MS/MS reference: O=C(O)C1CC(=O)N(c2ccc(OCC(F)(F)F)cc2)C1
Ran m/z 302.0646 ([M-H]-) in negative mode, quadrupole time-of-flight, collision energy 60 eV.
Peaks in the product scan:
short | 107.0387
medium | 78.0345 [C5H4N-] 106.0298 [C6H4NO-]
tall | 134.0245 [C7H4NO2-]
Ion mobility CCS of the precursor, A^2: 182.6
